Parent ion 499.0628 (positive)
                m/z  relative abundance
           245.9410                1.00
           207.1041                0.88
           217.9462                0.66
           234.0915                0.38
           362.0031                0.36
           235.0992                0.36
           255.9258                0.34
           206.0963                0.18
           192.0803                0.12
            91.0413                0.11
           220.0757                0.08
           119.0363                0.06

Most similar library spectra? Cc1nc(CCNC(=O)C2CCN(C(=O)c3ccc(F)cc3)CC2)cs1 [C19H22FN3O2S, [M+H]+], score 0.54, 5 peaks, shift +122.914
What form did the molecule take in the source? [M+H]+
What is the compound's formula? C22H19IN4O2
For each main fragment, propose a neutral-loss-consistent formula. 245.9410 C7H5INO+; 217.9462 C6H5IN+; 207.1041 C15H13N+
Write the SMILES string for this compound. Cc1ccc(C2Nc3ccc(I)cc3C(=O)N2NC(=O)c2ccncc2)c(C)c1
Which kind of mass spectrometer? Orbitrap ID-X
CE: 60% (normalized)
